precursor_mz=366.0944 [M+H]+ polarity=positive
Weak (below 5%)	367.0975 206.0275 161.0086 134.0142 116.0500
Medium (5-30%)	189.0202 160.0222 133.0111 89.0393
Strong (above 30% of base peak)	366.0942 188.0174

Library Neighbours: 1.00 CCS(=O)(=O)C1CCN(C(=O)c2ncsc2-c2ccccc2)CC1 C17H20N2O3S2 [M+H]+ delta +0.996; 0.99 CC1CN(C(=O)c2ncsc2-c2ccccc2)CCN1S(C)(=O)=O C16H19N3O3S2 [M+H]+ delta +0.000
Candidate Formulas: C16H19N3O3S2 (+0.9 ppm), C13H15ClF3N5O2 (+1.3 ppm), C14H21FNO5PS (+2.5 ppm); 120 CHNOPSFCl formulas within 10 ppm
Formula: C16H19N3O3S2
Fragments: 188.0174 C10H6NOS+; 160.0222 C9H6NS+
Smiles: CCNS(=O)(=O)C1CCN(C(=O)c2ncsc2-c2ccccc2)C1
Name: N-ethyl-1-(5-phenyl-1,3-thiazole-4-carbonyl)pyrrolidine-3-sulfonamide
Instrument: Bruker timsTOF Pro 2
Collision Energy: 20/40/60 eV combined
Ccs: 179.7
